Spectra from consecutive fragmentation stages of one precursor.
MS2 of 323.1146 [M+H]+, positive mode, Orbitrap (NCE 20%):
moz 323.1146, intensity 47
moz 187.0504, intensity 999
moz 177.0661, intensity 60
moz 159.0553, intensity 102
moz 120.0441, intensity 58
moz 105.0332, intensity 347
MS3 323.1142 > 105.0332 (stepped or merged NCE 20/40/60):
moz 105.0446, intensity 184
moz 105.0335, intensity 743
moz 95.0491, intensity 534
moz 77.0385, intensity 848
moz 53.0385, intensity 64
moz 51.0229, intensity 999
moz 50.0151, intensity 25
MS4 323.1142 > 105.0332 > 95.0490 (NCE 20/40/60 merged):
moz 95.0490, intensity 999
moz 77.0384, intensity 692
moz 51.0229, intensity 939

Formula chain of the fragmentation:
C17H15N4O3+ -(C10H10N4O2)-> C7H5O+
Q: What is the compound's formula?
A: C17H14N4O3
Q: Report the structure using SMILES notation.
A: O=C(Cn1cnc2ccccc2c1=O)NNC(=O)c1ccccc1
